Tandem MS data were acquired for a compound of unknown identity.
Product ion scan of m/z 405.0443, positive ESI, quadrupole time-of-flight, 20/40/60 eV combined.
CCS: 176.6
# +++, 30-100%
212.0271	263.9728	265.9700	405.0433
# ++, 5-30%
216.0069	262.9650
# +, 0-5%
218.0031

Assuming [M+Na]+, subtracting the adduct gives 405.0443 - 22.9892 = 382.0551 Da for the neutral.
formula_candidates=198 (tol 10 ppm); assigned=C20H15ClN2O2S; error=+2.1 ppm; rdbe=14
Fragment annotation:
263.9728 C9H6ClN2NaO2S+, loss of C11H9
262.9650 C9H5ClN2NaO2S+, loss of C11H10
Structure: O=S(Cc1nc(-c2ccccc2Cl)no1)Cc1cccc2ccccc12 (C20H15ClN2O2S).
WARNING: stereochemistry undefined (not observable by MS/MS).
